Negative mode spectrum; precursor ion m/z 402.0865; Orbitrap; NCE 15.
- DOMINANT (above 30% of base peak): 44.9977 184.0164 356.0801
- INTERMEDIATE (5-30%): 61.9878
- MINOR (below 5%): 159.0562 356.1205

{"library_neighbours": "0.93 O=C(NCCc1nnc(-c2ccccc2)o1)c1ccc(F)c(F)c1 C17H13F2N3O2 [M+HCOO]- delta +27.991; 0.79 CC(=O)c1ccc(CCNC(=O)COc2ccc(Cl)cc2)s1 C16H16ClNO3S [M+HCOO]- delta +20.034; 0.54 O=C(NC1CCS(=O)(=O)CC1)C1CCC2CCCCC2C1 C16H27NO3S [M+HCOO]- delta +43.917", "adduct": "[M+HCOO]-", "formula": "C18H16ClN3O3", "rdbe": "12", "groups": "amide, methoxy, benzene ring, aryl chloride", "smiles": "COc1cc(Cl)cc(C(=O)NCCc2nnc(-c3ccccc3)o2)c1"}
